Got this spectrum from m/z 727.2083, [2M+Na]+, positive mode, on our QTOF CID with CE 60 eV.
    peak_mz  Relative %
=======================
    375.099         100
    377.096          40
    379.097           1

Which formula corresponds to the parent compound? C19H17ClN4O.
